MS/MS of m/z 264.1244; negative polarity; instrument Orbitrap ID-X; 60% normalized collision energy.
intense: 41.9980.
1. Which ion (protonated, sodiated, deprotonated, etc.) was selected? [M-H]-
2. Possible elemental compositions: C14H19NO4 (+1.0 ppm), C12H21F2NOS (+1.8 ppm), C7H16F5N5 (-3.4 ppm), C15H15N5 (-4.0 ppm); 8 CHNOPSFCl formulas within 5 ppm
3. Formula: C14H19NO4
4. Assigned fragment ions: 41.9980 CNO-
5. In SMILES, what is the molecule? CC(C)(C)OC(=O)NC(CC(=O)O)c1ccccc1
